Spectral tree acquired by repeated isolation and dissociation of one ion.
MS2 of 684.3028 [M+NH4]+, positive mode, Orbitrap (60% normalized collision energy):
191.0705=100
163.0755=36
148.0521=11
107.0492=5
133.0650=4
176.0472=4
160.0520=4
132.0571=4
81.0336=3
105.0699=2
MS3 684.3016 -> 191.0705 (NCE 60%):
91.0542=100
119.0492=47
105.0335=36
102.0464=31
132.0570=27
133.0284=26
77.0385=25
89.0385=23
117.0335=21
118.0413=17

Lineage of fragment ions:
C36H46NO12+ -(C25H35NO9)-> C11H11O3+
Empirical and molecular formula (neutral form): C36H42O12. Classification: Diarylheptanoids / Linear diarylheptanoids. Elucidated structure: COc1ccc(C=CC(=O)OCC2OC(OC(CCc3ccc(O)cc3)CC(=O)CCc3ccc(O)cc3)C(O)C(O)C2O)cc1OC.
